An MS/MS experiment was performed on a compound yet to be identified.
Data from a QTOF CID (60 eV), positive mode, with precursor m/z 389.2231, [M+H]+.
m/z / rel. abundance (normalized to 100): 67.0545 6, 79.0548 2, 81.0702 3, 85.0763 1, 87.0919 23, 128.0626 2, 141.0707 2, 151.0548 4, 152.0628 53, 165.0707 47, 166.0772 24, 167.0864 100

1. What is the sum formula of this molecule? C25H28N2O2
2. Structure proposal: O=C(CC1C=CCC1)N1CCN(C(=O)C(c2ccccc2)c2ccccc2)CC1
